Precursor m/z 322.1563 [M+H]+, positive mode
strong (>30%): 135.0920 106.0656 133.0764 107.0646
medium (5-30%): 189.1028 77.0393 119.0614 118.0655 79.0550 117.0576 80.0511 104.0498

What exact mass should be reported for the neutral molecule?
321.1477
Formula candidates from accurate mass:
C13H25Cl2N5 (+1.0 ppm), C19H19N3O2 (+4.0 ppm), C15H25ClFNO3 (-5.2 ppm); 32 CHNOPSFCl formulas within 10 ppm
Formula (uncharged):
C19H19N3O2
Which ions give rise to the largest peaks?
135.0920 C8H11N2+; 133.0764 C8H9N2+; 106.0656 C7H8N+
Contained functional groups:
amide; lactam; benzene ring; pyridine
Which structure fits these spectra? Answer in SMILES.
C(=O)(C1CC(=O)N(c2ccccc2)C1)N1CCCc2ncccc21
Which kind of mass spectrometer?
Bruker timsTOF Pro 2
Energy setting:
60 eV
